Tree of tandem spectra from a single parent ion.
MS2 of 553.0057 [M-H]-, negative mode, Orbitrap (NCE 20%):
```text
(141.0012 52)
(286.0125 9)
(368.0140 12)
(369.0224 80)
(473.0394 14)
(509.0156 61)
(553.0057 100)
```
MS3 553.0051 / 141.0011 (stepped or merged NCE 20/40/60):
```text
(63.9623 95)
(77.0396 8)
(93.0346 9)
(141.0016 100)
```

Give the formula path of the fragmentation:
C21H12ClF6N2O5S-, minus C15H7ClF6N2O3 gives C6H5O2S-
1. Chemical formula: C21H13ClF6N2O5S
2. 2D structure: O=C(O)c1ccc(S(=O)(=O)N(Cc2ccc(OC(F)(F)F)cc2)c2ncc(C(F)(F)F)cc2Cl)cc1
